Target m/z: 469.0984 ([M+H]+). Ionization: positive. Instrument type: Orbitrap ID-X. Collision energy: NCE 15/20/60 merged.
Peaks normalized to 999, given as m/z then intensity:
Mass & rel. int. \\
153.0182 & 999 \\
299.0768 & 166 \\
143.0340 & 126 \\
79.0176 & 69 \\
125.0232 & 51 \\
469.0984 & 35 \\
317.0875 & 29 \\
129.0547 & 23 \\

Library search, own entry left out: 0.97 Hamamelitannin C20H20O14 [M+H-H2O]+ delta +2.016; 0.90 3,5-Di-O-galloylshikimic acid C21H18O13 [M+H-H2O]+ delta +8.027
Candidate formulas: C20H20O13 (+1.6 ppm), C14H16N10O7S (-2.8 ppm), C14H22F2O15 (-3.3 ppm); 217 CHNOPSFCl formulas within 5 ppm
State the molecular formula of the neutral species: C20H20O13
How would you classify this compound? Benzoic acids and derivatives
Which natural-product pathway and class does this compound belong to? Shikimates and Phenylpropanoids > Phenolic acids (C6-C1)
Best-matching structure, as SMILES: C(=O)(OCC1OCC(OC(=O)c2cc(O)c(O)c(O)c2)C(O)C1O)c1cc(O)c(O)c(O)c1
Compound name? Ginnalin a
From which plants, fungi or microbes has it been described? Acer rubrum, Acer tataricum, Acer pycnanthum
